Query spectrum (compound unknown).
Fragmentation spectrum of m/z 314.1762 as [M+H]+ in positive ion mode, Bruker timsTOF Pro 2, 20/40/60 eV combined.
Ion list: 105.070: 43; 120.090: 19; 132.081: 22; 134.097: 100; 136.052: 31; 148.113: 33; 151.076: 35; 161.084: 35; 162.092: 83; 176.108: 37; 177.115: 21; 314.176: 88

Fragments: 162.092 C10H12NO+; 134.097 C9H12N+; 105.070 C8H9+
Formula: C19H23NO3
Smiles: COc1cc(C)ccc1OCC(=O)N(C)c1ccc(C)cc1C
